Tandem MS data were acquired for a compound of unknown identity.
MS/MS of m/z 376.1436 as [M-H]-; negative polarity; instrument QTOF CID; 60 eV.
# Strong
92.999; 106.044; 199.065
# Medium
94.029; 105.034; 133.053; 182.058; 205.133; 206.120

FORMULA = C19H24ClN3O3
SMILES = CCN(CC)C(=O)Cc1ccc(NC(=O)CCc2c(C)noc2Cl)cc1
NAME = 3-(5-chloro-3-methyl-1,2-oxazol-4-yl)-N-{4-[(diethylcarbamoyl)methyl]phenyl}propanamide
